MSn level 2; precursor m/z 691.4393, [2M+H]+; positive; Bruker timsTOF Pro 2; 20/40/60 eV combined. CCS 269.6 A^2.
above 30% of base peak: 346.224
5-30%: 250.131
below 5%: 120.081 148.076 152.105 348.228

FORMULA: C18H27N5O2
FRAGMENTS: 346.224 C18H28N5O2+; 250.131 C11H16N5O2+
RDBE: 8
SMILES: COCCn1nnc2c1CC(c1nc(C(C)(C)C3CCC3)no1)CC2
